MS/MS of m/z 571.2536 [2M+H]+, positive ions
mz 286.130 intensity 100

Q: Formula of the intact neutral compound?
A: C14H15N5O2
Q: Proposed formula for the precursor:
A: C28H31N10O4+
Q: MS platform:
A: Bruker timsTOF Pro 2
Q: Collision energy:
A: 40 eV
Q: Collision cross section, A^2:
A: 285.3
